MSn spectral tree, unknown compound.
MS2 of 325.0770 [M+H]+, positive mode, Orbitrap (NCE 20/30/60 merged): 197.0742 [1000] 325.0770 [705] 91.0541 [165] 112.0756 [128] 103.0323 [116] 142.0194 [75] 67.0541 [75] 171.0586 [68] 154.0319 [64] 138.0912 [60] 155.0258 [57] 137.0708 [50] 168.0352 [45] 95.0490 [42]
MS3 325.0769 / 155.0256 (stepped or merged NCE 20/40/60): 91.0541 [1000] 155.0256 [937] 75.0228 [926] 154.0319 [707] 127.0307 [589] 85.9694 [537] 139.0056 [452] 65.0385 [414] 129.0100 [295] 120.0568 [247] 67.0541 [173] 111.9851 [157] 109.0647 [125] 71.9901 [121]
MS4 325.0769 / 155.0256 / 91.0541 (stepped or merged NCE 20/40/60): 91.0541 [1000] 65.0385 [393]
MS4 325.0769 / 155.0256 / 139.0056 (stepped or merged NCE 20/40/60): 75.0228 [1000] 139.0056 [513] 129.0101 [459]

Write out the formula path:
C15H18ClN2O2S+, minus C7H10N2OS gives C8H8ClO+, minus CHClO gives C7H7+
{"formula": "C15H17ClN2O2S", "smiles": "CCCc1cc(=O)nc(SCCOc2ccc(Cl)cc2)[nH]1"}
